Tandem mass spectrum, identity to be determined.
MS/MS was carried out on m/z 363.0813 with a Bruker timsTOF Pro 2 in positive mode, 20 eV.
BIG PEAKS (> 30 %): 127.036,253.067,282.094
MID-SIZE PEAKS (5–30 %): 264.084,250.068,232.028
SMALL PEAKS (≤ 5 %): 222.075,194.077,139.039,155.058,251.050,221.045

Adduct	[M+NH4]+
Formula	C14H13F2NO5S
Name	methyl 5-{[(3,4-difluorophenyl)methyl](methyl)sulfamoyl}furan-2-carboxylate
Smiles	COC(=O)c1ccc(S(=O)(=O)N(C)Cc2ccc(F)c(F)c2)o1
